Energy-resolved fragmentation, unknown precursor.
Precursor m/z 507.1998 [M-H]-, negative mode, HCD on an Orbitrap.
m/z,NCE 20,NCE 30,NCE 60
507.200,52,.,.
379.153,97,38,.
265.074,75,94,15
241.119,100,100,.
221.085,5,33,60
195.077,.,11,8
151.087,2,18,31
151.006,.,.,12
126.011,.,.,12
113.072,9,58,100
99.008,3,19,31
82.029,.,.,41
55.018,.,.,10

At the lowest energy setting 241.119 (C11H17N2O4-) is the base peak; at the highest, 113.072 (C5H9N2O-) is.
{"fragments": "379.153 C18H24ClN4O3-; 265.074 C13H14ClN2O2-; 241.119 C11H17N2O4-; 221.085 C12H14ClN2-; 195.077 C9H11N2O3-; 151.087 C8H11N2O-; 151.006 C7H4ClN2-; 126.011 C6H5ClN-", "formula": "C24H33ClN4O6", "class": "Amino acids, peptides, and analogues", "name": "Belnacasan", "smiles": "CCOC1OC(=O)CC1NC(=O)C1CCCN1C(=O)C(NC(=O)c1ccc(N)c(Cl)c1)C(C)(C)C"}
